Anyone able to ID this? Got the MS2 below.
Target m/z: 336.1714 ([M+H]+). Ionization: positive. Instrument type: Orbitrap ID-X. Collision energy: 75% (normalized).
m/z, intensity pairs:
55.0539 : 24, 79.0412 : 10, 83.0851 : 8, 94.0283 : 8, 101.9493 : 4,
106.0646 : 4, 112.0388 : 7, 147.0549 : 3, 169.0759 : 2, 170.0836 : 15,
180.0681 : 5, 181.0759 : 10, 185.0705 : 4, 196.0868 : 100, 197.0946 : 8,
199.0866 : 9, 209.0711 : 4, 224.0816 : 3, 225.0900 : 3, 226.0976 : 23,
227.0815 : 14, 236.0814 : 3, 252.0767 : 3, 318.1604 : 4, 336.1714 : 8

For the [M+H]+ case the neutral comes to 336.1714 - 1.0073 = 335.1641 Da.
My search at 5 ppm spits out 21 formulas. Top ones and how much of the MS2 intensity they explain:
C13H26F4NO2P +1.2 ppm, 75%
C11H23FN7O2P +1.9 ppm, 94%
C20H21N3O2 +2.2 ppm, 99%
C10H22FN9OS -3.2 ppm, 87%
C10H19F2N9O2 +3.4 ppm, 96%
Result: C20H21N3O2 (+2.2 ppm, RDBE 12). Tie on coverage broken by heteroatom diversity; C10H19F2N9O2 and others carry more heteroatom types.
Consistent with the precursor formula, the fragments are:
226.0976 C13H12N3O+, loss of C7H10O
196.0868 C12H10N3+, loss of C8H12O2
181.0759 C12H9N2+, loss of C8H13NO2
79.0412 C5H5N+, loss of C15H17N2O2
55.0539 C4H7+, loss of C16H15N3O2
Parts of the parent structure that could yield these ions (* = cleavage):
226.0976 *Nc1cccc(-c2nc3ncccc3o2)c1C
In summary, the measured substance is Cc1c(NC(=O)C2CCCCC2)cccc1-c1nc2ncccc2o1, of composition C20H21N3O2.
